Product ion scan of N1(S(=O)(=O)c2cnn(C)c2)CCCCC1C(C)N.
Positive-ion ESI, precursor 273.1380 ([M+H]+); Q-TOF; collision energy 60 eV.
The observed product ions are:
{68.0498, 9} / {70.0651, 6} / {77.0390, 12} / {80.0502, 13} / {81.0445, 99} / {82.0652, 40} / {84.0808, 94} / {93.0703, 6} / {95.0865, 7} / {96.0808, 21} / {97.0401, 36} / {109.0503, 7} / {110.0967, 28} / {112.1124, 13} / {129.0080, 6} / {145.0075, 100}
